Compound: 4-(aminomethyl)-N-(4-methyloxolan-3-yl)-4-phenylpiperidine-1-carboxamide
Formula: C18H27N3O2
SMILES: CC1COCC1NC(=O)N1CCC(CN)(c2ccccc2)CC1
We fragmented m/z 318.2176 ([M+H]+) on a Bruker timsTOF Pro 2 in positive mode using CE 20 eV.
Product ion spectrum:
> 30 %: [217.134 [C13H17N2O+]	318.218 [C18H28N3O2+]	174.128 [C12H16N+]]
5–30 %: [301.191 [C18H25N2O2+]	157.102 [C12H13+]]
Collision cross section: 177.8
